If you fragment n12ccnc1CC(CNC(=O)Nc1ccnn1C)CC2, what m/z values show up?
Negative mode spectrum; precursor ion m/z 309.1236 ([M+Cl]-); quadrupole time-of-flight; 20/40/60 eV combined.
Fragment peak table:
Short | 309.1234
Medium | 81.0321
Tall | 96.0559 [C4H6N3-], 273.1470 [C13H17N6O-]
CCS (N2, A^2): 175.0
